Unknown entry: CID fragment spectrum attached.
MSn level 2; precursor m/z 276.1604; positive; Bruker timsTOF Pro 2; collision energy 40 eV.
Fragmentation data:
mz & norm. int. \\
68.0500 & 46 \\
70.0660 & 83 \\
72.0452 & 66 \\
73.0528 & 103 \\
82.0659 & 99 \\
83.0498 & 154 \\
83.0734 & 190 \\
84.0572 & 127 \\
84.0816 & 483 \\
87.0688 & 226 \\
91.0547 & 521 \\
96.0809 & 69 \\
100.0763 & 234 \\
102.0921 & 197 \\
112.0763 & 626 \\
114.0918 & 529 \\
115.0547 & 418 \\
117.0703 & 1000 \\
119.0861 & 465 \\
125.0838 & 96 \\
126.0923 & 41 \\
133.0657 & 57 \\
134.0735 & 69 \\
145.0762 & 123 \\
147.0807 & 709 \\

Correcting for [M+H]+, the parent compound comes out at 276.1604 - 1.0073 = 275.1531 Da.
Exam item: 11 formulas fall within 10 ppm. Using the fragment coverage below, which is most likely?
C9H21N7OS +1.1 ppm, 66%
C16H21NO3 +3.6 ppm, 98%
C10H22N5O2P +7.3 ppm, 76%
C9H18FN7O2 +9.2 ppm, 76%
C11H19F2N5O -9.6 ppm, 66%
C16H21NO3 accounts for the largest share of fragment intensity and is selected (+3.6 ppm, RDBE 7).
Interpreting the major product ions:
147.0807 C10H11O+, loss of C6H11NO2
119.0861 C9H11+, loss of C7H11NO3
117.0703 C9H9+, loss of C7H13NO3
114.0918 C6H12NO+, loss of C10H10O2
112.0763 C6H10NO+, loss of C10H12O2
91.0547 C7H7+, loss of C9H15NO3; benzyl/tropylium
84.0816 C5H10N+, loss of C11H12O3
Proposed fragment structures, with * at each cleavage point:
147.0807 *COc1ccc2c(c1)CCC2
119.0861 *c1ccc2c(c1)CCC2
117.0703 *c1ccc2c(c1)CCC2
84.0816 *CC1CCCN1*
Identified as c1cc2c(cc1OCC(=O)N1CCCC1CO)CCC2 (molecular formula C16H21NO3).
